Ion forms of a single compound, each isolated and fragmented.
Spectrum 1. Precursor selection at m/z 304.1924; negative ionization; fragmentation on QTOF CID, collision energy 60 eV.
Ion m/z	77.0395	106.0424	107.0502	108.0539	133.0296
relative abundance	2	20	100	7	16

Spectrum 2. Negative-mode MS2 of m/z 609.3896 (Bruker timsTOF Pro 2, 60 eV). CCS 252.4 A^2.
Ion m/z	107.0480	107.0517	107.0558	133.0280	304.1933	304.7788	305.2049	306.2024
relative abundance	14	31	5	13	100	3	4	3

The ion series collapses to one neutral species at 305.1997 from 304.1924 as [M-H]-; 305.1984 from 609.3896 as [2M-H]-.
{"formula": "C18H27NO3", "fragments": "from the [M-H]- precursor, 133.0296 C8H5O2-, 107.0502 C7H7O-, 106.0424 C7H6O-", "smiles": "Oc1ccccc1CC(=O)NCC1CCCOC1C(C)(C)C"}
